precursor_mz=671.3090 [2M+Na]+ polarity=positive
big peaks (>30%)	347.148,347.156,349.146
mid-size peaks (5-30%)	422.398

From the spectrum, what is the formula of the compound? C17H25ClN2O2. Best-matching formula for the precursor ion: C34H50Cl2N4NaO4+. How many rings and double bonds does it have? 6. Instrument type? Bruker timsTOF Pro 2. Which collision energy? 20 eV. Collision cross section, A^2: 258.1.
